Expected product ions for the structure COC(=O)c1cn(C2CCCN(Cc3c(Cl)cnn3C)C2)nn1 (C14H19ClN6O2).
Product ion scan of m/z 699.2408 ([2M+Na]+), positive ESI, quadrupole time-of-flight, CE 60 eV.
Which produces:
**strong** 129.022 [C5H6ClN2+] 212.095 [C10H15ClN3+]
**medium** 214.096
**weak** 163.124 [C10H15N2+]
CCS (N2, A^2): 255.6
